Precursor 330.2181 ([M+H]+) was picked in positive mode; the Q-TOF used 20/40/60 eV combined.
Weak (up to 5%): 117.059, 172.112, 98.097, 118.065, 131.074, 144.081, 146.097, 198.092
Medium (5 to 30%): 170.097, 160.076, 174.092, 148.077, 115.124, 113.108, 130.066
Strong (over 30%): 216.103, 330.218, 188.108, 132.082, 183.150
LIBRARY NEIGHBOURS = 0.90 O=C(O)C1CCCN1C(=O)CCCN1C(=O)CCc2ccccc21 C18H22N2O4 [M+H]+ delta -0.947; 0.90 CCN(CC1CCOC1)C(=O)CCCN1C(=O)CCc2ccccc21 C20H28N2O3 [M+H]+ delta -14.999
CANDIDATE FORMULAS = C14H30F3N3S (-1.3 ppm), C19H27N3O2 (+1.5 ppm), C16H31ClF3N (+3.4 ppm), C17H32NO3P (-3.5 ppm), C9H28FN9OS (-4.0 ppm); 19 CHNOPSFCl formulas within 10 ppm
FORMULA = C19H27N3O2
FRAGMENTS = 216.103 C13H14NO2+, 188.108 C12H14NO+, 132.082 C9H10N+
SMILES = CC1CN(C(=O)CCCN2C(=O)CCc3ccccc32)CC(C)N1
